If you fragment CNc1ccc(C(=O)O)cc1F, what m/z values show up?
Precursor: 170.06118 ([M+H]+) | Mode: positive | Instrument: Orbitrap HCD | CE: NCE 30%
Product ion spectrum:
# Moderate (5–30 %)
109.01477, 111.04773, 124.05559, 126.07119, 138.03502, 152.05063, 170.06126
# Major (> 30 %)
155.03778
